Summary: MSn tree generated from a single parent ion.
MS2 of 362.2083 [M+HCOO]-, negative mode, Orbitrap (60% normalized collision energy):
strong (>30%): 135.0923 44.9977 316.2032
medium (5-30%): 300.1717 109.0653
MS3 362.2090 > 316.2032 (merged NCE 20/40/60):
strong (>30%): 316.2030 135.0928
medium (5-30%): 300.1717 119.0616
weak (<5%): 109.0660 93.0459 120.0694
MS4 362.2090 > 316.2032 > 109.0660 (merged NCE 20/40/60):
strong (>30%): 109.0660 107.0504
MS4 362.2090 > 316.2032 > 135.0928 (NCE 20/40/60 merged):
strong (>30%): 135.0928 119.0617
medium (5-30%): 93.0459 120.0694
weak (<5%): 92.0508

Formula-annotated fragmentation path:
C19H28N3O4- -(CH2O2)-> C18H26N3O2- -(C11H17N3O)-> C7H9O-
C19H28N3O4- -(CH2O2)-> C18H26N3O2- -(C10H15NO2)-> C8H11N2-
formula	C18H27N3O2
smiles	CC(C)c1cncc(NC(=O)C2CCC(C(=O)N(C)C)CC2)c1
